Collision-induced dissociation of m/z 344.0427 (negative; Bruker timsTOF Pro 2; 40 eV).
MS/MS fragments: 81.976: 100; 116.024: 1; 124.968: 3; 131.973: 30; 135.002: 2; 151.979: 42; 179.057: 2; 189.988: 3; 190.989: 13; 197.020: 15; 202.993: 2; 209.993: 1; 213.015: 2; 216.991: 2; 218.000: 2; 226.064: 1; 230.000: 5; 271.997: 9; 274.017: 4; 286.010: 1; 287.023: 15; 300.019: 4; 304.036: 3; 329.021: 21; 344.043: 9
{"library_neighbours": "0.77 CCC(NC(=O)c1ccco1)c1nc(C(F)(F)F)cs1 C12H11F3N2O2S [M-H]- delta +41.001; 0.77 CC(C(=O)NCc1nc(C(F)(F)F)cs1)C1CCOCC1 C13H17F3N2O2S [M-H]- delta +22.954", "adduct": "[M-H]-", "neutral_mass": "345.0507", "formula": "C12H10F3N5O2S", "fragments": "151.979 C4HF3NS-; 131.973 C4F2NS-; 81.976 C3NS-", "rdbe": "9", "groups": "imidazole; thiazole; pyrimidine; trifluoromethyl", "smiles": "Cn1c(=O)c2c(ncn2Cc2nc(C(F)(F)F)cs2)n(C)c1=O"}
